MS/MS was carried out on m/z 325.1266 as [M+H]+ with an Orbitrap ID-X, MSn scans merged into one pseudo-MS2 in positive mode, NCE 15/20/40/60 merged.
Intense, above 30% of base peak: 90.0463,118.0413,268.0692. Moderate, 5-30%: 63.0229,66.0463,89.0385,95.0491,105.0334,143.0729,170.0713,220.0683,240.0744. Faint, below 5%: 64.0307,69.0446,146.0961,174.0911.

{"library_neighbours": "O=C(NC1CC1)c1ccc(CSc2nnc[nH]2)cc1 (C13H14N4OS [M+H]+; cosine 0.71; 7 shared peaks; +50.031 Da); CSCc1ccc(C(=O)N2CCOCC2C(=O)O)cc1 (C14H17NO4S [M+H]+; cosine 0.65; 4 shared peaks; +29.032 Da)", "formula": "C15H15F3N4O", "precursor_ion": "C15H16F3N4O+", "diagnostic_ions": "105.0334 = benzoyl", "smiles": "Nc1cn(Cc2ccc(C(=O)NC3CC3)cc2)nc1C(F)(F)F"}
